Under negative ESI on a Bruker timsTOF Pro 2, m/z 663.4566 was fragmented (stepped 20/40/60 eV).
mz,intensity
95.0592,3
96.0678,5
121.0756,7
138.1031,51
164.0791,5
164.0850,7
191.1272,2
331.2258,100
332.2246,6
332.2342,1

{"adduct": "[2M-H]-", "formula": "C17H28N6O", "fragments": "331.2258 C17H27N6O-; 138.1031 C7H12N3-; 121.0756 C7H9N2-; 96.0678 C5H8N2-", "smiles": "CCc1nn(C)c(CC)c1CNC(=O)NC(C)Cc1cc(C)[nH]n1"}
